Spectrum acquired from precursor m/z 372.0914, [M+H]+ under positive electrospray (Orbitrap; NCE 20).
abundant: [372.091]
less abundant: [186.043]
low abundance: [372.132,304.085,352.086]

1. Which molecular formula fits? C16H16ClF2N3O3
2. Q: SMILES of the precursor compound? COc1ncc(Cl)c(N2CCOC(c3ccc(OC(F)F)cc3)C2)n1
